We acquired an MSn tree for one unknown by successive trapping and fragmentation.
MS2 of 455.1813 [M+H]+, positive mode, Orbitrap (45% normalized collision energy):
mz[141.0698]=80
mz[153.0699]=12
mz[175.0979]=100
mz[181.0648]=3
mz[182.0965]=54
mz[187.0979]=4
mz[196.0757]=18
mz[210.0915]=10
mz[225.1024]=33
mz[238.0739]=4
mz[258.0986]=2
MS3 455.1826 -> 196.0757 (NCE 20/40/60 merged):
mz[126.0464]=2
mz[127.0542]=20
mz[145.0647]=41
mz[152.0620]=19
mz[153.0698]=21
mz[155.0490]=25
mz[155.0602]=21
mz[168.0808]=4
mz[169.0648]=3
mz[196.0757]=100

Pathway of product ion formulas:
C25H23N6O3+ -(C12H13N5O2)-> C13H10NO+
1. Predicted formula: C25H22N6O3
2. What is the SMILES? c1ccc2cc(C3(C)NC(=O)N(CC(=O)Nc4ccc(-c5n[nH]c(C)n5)cc4)C3=O)ccc2c1
